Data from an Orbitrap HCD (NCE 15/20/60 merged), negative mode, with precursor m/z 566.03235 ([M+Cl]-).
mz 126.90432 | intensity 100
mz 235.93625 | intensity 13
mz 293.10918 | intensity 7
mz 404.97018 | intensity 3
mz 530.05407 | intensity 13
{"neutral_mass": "531.0631", "formula": "C21H21F3IN3O2", "fragments": "530.05407 C21H20F3IN3O2-", "smiles": "C1(O)(C2CCCCN2)CN(C(=O)c2ccc(F)c(F)c2Nc2ccc(I)cc2F)C1", "name": "Cobimetinib"}
